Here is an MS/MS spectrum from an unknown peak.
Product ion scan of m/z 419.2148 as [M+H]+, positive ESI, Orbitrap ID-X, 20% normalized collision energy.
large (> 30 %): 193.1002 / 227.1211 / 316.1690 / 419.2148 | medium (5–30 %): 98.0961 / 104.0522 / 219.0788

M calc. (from [M+H]+): 419.2148 - 1.0073 = 418.2075 Da
Formula: C18H34N4O3S2, +0.7 ppm, RDBE 4 (one of 58 candidates at 5 ppm).
Fragment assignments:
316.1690 C14H26N3O3S+, loss of C4H9NS
227.1211 C11H19N2OS+, loss of C7H16N2O2S
219.0788 C8H15N2O3S+, loss of C10H20N2S
193.1002 C7H17N2O2S+, loss of C11H18N2OS
104.0522 C4H10NS+, loss of C14H25N3O3S
98.0961 C6H12N+, loss of C12H23N3O3S2
Result: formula C18H34N4O3S2, SMILES CS(=O)(=O)NCC1CCCCN1C(=O)NCC1(N2CCSCC2)CCCC1
